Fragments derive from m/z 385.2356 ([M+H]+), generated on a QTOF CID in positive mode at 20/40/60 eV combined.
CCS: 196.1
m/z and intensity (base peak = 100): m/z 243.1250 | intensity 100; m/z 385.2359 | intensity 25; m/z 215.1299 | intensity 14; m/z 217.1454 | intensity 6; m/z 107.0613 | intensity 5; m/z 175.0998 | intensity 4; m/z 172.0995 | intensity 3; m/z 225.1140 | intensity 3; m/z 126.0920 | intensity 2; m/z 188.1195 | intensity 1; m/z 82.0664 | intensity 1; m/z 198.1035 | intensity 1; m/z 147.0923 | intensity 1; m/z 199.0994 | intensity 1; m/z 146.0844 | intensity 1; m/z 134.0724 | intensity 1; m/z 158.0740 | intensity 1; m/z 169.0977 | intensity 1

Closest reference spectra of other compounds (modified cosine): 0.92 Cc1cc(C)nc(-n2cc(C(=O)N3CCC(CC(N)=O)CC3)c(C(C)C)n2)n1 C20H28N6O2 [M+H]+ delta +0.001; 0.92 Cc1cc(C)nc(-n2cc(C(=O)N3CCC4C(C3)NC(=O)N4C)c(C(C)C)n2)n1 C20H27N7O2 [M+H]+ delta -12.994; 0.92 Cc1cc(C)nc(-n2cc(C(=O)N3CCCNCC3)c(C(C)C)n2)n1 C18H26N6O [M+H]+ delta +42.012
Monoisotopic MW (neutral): 384.2274
What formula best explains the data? C20H28N6O2
Give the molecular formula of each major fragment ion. 243.1250 C13H15N4O+, 217.1454 C12H17N4+, 215.1299 C12H15N4+, 175.0998 C9H11N4+, 107.0613 C6H7N2+
Structure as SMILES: Cc1cc(C)nc(-n2cc(C(=O)N3CCCC(CC(N)=O)C3)c(C(C)C)n2)n1
